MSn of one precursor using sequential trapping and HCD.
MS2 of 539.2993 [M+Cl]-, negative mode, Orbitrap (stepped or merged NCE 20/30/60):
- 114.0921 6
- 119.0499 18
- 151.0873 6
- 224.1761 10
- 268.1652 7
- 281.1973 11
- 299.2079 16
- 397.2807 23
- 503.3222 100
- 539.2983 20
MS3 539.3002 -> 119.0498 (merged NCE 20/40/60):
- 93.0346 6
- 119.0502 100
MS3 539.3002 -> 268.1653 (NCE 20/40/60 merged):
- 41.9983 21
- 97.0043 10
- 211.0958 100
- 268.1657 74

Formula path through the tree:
C27H44ClN4O5- -(C19H37ClN4O4)-> C8H7O-
C27H44ClN4O5- -(C14H22ClNO2)-> C13H22N3O3-
formula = C27H44N4O5
smiles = CCCCCC(=O)NC(Cc1ccc(O)cc1)C(=O)NC(C(=O)NCCCCCC(N)=O)C(C)CC
name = dihexa
